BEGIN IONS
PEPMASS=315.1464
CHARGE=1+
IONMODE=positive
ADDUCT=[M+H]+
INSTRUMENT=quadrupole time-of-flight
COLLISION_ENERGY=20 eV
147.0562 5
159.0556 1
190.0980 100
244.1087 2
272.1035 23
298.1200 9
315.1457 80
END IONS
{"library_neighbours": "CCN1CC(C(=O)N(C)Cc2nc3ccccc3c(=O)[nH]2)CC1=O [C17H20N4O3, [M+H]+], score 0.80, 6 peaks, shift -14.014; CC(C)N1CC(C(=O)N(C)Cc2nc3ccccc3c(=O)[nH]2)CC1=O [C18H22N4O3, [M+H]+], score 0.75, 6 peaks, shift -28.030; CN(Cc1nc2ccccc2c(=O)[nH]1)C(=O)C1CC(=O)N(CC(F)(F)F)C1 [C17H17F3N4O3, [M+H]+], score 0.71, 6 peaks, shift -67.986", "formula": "C16H18N4O3", "rdbe": "10", "groups": "amide, lactam, benzene ring, pyrimidine", "smiles": "c1cccc2c(=O)[nH]c(CN(C)C(=O)C3CC(=O)N(C)C3)nc12"}
